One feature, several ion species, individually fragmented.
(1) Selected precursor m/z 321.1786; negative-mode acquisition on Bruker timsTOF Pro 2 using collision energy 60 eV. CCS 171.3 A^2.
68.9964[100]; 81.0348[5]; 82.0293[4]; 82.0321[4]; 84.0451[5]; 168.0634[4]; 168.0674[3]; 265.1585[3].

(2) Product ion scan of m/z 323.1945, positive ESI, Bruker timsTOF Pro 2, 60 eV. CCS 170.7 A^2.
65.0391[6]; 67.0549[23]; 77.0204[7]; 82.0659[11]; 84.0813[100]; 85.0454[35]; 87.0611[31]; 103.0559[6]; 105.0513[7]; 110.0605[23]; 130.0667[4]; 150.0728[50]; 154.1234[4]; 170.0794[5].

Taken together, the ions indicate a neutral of 322.1859 from 321.1786 as [M-H]-, 322.1872 from 323.1945 as [M+H]+.
Q: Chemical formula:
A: C15H25F3N2O2
Q: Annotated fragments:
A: from the [M+H]+ precursor, 150.0728 C6H10F2NO+, 87.0611 C5H8F+, 85.0454 C5H6F+, 84.0813 C5H10N+, 67.0549 C5H7+
Q: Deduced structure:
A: C1CCC(N2CCC(O)C2)C1NC(=O)CC(C)(C)C(F)(F)F
